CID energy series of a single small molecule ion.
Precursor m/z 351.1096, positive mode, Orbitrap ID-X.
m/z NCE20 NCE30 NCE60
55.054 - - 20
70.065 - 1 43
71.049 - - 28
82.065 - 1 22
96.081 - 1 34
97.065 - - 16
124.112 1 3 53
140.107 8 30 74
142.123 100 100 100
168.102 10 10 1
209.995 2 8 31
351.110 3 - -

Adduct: [M+H]+
Fragments: 209.995 C5H3F3N3OS+, 168.102 C9H14NO2+, 142.123 C8H16NO+, 140.107 C8H14NO+, 124.112 C8H14N+, 97.065 C6H9O+, 96.081 C6H10N+, 82.065 C5H8N+
Formula: C13H17F3N4O2S
Smiles: O=C(Nc1nnc(CC(F)(F)F)s1)N1CCCC1C1CCCO1
